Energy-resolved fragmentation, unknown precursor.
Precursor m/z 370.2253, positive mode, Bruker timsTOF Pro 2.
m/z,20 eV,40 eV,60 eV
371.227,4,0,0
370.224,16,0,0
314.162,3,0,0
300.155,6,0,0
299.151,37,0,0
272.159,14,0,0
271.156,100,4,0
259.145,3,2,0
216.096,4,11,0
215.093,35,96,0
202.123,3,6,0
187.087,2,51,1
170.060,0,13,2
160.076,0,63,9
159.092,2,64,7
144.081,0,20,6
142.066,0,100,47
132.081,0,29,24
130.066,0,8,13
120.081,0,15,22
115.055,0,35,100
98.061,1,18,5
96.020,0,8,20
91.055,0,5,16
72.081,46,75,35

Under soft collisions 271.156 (C15H19N4O+) leads; under hard collisions 115.055 (C9H7+) leads.
adduct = [M+H]+
fragments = 299.151 C16H19N4O2+; 271.156 C15H19N4O+; 215.093 C11H11N4O+; 187.087 C11H11N2O+; 170.060 C11H8NO+; 160.076 C10H10NO+; 159.092 C10H11N2+; 144.081 C10H10N+
formula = C20H27N5O2
smiles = CC(C)(C)n1cc(C(=O)NC(Cc2ccccc2)C(=O)N2CCCC2)nn1
